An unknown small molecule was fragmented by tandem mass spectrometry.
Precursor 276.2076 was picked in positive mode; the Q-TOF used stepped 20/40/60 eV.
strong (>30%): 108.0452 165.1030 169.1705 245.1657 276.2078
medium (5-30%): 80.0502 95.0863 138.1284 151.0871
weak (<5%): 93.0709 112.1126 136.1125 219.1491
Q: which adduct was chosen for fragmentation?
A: [M+H]+
Q: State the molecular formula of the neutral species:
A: C16H25N3O
Q: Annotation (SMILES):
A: Cc1c[nH]cc1C(=O)N1CCN(C)C2(CCCCC2)C1
Q: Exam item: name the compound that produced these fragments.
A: 1-methyl-4-(4-methyl-1H-pyrrole-3-carbonyl)-1,4-diazaspiro[5.5]undecane
